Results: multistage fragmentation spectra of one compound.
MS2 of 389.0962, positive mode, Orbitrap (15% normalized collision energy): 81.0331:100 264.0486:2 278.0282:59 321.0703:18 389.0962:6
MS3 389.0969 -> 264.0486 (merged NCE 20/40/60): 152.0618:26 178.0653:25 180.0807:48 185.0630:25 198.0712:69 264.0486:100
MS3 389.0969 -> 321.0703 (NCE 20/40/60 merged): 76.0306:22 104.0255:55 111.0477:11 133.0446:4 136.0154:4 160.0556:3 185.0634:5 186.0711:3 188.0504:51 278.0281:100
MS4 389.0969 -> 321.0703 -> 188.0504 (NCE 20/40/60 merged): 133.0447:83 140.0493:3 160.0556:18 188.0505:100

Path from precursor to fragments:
C19H18FN2O4S+ -(C4H4O)-> C15H14FN2O3S+
Adduct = [M+H]+
Formula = C19H17FN2O4S
Smiles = S(=O)(=O)(Nc1ccccc1F)c1cccc(C(=O)N(C)Cc2ccco2)c1
